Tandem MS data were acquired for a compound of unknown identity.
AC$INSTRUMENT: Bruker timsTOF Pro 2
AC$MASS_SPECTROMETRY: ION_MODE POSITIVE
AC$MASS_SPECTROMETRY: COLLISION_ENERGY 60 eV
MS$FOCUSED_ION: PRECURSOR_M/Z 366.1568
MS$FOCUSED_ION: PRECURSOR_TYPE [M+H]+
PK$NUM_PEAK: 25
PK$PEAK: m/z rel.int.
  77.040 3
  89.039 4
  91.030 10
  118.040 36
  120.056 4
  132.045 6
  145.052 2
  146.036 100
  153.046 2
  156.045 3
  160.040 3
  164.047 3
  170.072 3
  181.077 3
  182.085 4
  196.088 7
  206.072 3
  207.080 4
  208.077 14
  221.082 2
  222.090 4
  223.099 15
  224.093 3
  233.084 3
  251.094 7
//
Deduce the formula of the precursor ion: C19H20N5O3+. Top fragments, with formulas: 223.099 C13H11N4+; 146.036 C7H4N3O+; 118.040 C6H4N3+. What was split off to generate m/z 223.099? C6H9NO3. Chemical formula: C19H19N5O3. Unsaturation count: 13. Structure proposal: Cc1ccc(NC(=O)c2cn3cccnc3n2)cc1C(=O)N1CCOCC1.
